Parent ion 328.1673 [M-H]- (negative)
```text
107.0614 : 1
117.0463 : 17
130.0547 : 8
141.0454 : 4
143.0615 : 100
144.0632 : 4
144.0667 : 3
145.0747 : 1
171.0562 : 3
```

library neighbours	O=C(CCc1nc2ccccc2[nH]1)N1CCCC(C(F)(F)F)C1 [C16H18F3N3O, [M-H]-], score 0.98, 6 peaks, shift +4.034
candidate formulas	C10H25ClFN7O2 (+1.1 ppm), C18H23N3O3 (+1.9 ppm), C16H25F2N3S (+2.6 ppm), C13H29FNO5P (-6.6 ppm), C11H20FN9O2 (+6.6 ppm); 35 CHNOPSFCl formulas within 10 ppm
formula	C18H23N3O3
fragments	171.0562 C10H7N2O-, 143.0615 C9H7N2-, 130.0547 C8H6N2-, 117.0463 C7H5N2-
groups	carboxylic acid; amide; benzene ring; piperidine; imidazole
smiles	O=C(O)CCC1CCCN(C(=O)CCc2nc3ccccc3[nH]2)C1
instrument	Bruker timsTOF Pro 2
collision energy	60 eV
ccs	179.1
